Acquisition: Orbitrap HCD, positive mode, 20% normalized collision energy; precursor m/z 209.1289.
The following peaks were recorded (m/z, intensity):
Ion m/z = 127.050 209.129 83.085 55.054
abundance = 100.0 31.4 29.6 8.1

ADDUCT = [M+H]+
CANDIDATE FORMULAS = C11H16N2O2 (+2.1 ppm), C8H17FN2O3 (-3.3 ppm)
FORMULA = C11H16N2O2
FRAGMENTS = 127.050 C5H7N2O2+; 83.085 C6H11+; 55.054 C4H7+
SMILES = Cc1c(C(=O)O)cnn1C1CCCCC1
